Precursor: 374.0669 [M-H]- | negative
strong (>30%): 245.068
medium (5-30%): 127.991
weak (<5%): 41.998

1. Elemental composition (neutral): C16H14ClN5O4
2. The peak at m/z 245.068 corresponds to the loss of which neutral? C5H4ClNO
3. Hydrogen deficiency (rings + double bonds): 12
4. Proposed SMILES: Cn1c(=O)[nH]c(=O)c2cc(C(=O)NCCOc3ncccc3Cl)cnc21
5. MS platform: Orbitrap ID-X
6. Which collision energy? 30% (normalized)
